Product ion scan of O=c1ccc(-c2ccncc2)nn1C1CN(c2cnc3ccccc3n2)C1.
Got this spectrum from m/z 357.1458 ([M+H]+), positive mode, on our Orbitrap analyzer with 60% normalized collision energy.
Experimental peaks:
'131.0604': 17 = C8H7N2+ | '145.0761': 11 | '147.0554': 40
'157.0762': 59 = C10H9N2+ | '183.0794': 16 | '184.0872': 100 = C11H10N3+
'200.0822': 8 = C11H10N3O+ | '212.0823': 8 = C12H10N3O+
